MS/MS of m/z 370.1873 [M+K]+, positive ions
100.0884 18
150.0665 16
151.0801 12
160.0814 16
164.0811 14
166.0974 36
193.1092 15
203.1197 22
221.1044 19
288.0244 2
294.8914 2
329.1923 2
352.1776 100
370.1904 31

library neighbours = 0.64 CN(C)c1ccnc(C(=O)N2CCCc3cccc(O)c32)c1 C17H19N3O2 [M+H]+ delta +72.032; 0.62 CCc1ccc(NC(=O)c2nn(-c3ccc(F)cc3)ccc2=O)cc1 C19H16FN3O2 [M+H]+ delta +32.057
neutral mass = 331.2260
formula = C19H29N3O2
neutral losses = H2O (water) to 352.1776
smiles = CCOC1CC(NC(=O)N(C)C(C)c2ccncc2)C12CCCC2
name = 3-{3-ethoxyspiro[3.4]octan-1-yl}-1-methyl-1-[1-(pyridin-4-yl)ethyl]urea
instrument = Bruker timsTOF Pro 2
collision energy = 20/40/60 eV combined
